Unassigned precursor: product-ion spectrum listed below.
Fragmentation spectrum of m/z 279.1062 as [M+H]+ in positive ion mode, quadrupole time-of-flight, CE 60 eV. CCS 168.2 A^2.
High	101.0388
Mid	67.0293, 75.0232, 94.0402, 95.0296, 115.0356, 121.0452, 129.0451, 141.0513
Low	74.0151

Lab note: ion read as [M+H]+, so M = 279.1062 - 1.0073 = 278.0989 Da.
Tolerance 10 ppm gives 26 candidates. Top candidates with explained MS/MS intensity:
C15H16ClFN2 +1.1 ppm, 94%
C13H12F2N4O +3.6 ppm, 100%
C13H15FN4S -4.4 ppm, 94%
C16H11FN4 +7.7 ppm, 94%
C12H14N4O4 -9.3 ppm, 82%
m/z 141.0513 -> C8H7F2+ (from C13H12F2N4O); no match within C16H11FN4.
Fragment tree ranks C13H12F2N4O first (+3.6 ppm, RDBE 9).
The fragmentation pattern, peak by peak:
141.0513 C8H7F2+, loss of C5H6N4O
121.0452 C8H6F+, loss of C5H7FN4O
115.0356 C6H5F2+, loss of C7H8N4O
101.0388 C8H5+, loss of C5H8F2N4O
95.0296 C6H4F+, loss of C7H9FN4O
94.0402 C4H4N3+, loss of C9H9F2NO
75.0232 C6H3+, loss of C7H10F2N4O
Answer: C13H12F2N4O, CC(NC(=O)c1nccnc1N)c1ccc(F)cc1F
